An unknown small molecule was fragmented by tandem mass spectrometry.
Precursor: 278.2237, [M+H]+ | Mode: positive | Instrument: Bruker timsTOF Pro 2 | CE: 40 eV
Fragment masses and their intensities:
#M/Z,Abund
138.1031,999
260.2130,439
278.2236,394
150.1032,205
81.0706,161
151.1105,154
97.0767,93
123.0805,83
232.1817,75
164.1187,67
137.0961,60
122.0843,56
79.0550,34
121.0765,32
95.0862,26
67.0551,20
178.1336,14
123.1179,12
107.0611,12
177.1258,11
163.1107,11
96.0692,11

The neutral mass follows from [M+H]+ as 278.2237 - 1.0073 = 277.2164 Da.
6 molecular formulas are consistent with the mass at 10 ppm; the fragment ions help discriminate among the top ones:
C13H28FN3O2 -0.5 ppm, 2%
C14H32NO2P -2.3 ppm, 1%
C16H27N3O +3.6 ppm, 81%
C9H24FN9 +9.2 ppm, 16%
m/z 260.2130: C16H26N3+ (C16H27N3O); unassigned (C9H24FN9).
Top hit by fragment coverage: C16H27N3O [+3.6 ppm, RDBE 5]
Observed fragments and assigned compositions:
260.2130 C16H26N3+, loss of water (H2O)
232.1817 C14H22N3+, loss of C2H6O
164.1187 C9H14N3+, loss of C7H14O
150.1032 C8H12N3+, loss of C8H16O
138.1031 C7H12N3+, loss of C9H16O
123.0805 C8H11O+, loss of C8H17N3
81.0706 C6H9+, loss of C10H19N3O
Result: 2-{3-[(6-ethyl-2-methylpyrimidin-4-yl)amino]propyl}cyclohexan-1-ol | C16H27N3O | CCc1cc(NCCCC2CCCCC2O)nc(C)n1
